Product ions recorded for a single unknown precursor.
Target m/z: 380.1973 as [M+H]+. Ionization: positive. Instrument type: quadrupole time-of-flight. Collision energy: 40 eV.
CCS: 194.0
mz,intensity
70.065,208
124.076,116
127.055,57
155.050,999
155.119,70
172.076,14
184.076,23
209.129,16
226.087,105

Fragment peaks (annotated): 155.050 C11H7O+; 124.076 C7H10NO+; 70.065 C4H8N+. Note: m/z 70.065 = C4H8N+. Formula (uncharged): C22H25N3O3. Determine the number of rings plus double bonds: 12. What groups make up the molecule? amide, benzene ring, pyrrolidine. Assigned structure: O=C(NCCC(=O)N1CCCC1C(=O)NC1CC1)c1ccc2ccccc2c1.
